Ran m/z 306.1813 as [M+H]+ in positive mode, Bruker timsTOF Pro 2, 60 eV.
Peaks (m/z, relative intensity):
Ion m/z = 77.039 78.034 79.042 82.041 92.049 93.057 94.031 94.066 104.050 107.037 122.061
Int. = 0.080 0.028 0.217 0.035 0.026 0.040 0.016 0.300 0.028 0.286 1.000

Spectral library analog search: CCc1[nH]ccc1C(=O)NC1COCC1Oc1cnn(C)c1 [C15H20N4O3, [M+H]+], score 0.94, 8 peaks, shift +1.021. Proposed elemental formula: C16H23N3O3. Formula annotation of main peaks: 122.061 C7H8NO+; 107.037 C6H5NO+; 94.066 C6H8N+; 79.042 C5H5N+; 77.039 C6H5+. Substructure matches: amide, lactam. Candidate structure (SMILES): CCc1[nH]ccc1C(=O)NC1CCC(=O)NC1C1CCCO1.
